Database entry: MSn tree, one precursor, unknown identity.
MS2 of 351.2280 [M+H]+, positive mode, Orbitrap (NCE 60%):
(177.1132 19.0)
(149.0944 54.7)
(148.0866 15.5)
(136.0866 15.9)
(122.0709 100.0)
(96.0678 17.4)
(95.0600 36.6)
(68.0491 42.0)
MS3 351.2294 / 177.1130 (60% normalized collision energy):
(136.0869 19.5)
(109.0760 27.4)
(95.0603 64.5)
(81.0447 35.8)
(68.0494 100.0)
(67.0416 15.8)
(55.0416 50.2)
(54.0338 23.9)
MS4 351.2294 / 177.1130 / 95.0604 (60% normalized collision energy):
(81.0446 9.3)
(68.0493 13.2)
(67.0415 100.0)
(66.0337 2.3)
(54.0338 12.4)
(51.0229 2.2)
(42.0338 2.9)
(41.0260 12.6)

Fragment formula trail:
C20H27N6+, minus C11H14N2 gives C9H13N4+
{"formula": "C20H26N6", "smiles": "CC(C)(C)c1nc2ccccc2n1C1CN(Cc2nnc3n2CCC3)C1"}
